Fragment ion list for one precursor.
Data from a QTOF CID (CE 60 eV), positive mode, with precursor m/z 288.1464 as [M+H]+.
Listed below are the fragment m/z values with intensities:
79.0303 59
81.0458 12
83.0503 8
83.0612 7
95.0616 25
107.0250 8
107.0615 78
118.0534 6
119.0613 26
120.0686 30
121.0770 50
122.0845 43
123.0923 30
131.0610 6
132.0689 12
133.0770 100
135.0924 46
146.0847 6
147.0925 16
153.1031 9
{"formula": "C14H17N5O2", "smiles": "Cn1ccnc1C1OCCC1CNC(=O)c1ccncn1"}
